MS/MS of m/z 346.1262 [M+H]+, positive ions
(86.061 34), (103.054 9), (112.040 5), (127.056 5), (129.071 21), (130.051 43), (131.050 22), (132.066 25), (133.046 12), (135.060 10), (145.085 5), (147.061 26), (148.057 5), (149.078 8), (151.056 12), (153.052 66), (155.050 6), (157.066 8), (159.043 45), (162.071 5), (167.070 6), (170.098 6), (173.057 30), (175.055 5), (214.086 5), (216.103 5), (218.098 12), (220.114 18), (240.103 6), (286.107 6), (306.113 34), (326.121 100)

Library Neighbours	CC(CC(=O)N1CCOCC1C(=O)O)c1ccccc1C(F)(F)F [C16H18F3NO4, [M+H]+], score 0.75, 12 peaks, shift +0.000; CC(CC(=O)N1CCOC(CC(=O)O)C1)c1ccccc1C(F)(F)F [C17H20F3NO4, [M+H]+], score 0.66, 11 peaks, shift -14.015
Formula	C16H18F3NO4
Precursor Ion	C16H19F3NO4+
Fragments	326.121 C16H18F2NO4+; 173.057 C9H8F3+; 159.043 C8H6F3+; 130.051 C5H8NO3+; 86.061 C4H8NO+
Smiles	CC(CC(=O)N1CCOC(C(=O)O)C1)c1ccccc1C(F)(F)F
Instrument	Bruker timsTOF Pro 2
Collision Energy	40 eV
Ccs	168.7
